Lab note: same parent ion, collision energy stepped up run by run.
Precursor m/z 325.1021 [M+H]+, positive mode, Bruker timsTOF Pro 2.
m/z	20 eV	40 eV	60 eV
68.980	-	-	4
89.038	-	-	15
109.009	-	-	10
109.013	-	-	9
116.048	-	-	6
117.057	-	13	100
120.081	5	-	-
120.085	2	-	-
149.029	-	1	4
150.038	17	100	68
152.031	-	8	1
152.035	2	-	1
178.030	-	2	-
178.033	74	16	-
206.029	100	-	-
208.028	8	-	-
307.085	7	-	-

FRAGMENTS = 150.038 C8H8NS+; 117.057 C8H7N+; 109.009 C6H2FO+; 89.038 C7H5+
FORMULA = C15H17FN2O3S
SMILES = O=C1CSc2ccccc2N1CC(=O)N1CC(F)CC1CO
NAME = 4-{2-[(2S,4S)-4-fluoro-2-(hydroxymethyl)pyrrolidin-1-yl]-2-oxoethyl}-3,4-dihydro-2H-1,4-benzothiazin-3-one
